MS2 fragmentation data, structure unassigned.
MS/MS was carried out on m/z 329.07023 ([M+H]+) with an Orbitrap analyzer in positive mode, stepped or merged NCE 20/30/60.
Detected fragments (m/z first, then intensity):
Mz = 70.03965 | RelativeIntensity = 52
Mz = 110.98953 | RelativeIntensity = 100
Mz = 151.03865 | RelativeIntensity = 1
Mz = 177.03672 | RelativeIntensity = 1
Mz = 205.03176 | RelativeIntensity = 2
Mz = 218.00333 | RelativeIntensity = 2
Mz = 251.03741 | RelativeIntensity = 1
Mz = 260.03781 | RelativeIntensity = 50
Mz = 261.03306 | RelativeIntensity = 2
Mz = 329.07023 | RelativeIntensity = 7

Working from [M+H]+: M = 329.07023 - 1.0073 = 328.0630 Da.
Formula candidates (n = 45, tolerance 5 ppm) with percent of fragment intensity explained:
C15H12N4O3S -0.2 ppm, 100%
C10H13ClN8OS +2.4 ppm, 100%
C9H18Cl2N6OS -3.1 ppm, 100%
Fragment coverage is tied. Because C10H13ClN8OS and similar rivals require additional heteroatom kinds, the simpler C15H12N4O3S is chosen (-0.2 ppm; RDBE 12).
Interpretation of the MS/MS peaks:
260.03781 C13H10NO3S+, loss of C2H3N3
110.98953 C5H3OS+, loss of C10H10N4O2
70.03965 C2H4N3+, loss of C13H9NO3S
The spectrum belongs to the C15H12N4O3S compound COc1cc(C=Nn2cnnc2)ccc1OC(=O)c1cccs1.
